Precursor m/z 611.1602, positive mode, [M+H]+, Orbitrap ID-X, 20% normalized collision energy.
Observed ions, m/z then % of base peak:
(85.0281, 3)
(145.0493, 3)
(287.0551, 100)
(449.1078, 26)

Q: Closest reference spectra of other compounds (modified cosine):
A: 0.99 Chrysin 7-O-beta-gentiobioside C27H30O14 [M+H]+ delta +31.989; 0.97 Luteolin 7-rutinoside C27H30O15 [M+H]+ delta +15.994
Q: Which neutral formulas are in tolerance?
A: C20H30Cl2F5N8O2P (+0.4 ppm), C27H30O16 (-0.8 ppm), C25H37ClFN2O6PS2 (+4.3 ppm), C28H34Cl2FN4O2PS (+4.6 ppm); 508 CHNOPSFCl formulas within 5 ppm
Q: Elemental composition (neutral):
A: C27H30O16
Q: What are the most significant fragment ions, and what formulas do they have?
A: 449.1078 C21H21O11+; 287.0551 C15H11O6+; 145.0493 C6H9O4+; 85.0281 C4H5O2+
Q: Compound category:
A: Phenylpropanoids and polyketides / Flavonoids
Q: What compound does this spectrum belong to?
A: Kaempferol 3,7-diglucoside
Q: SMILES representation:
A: O=c1c(OC2OC(CO)C(O)C(O)C2O)c(-c2ccc(O)cc2)oc2cc(OC3OC(CO)C(O)C(O)C3O)cc(O)c12
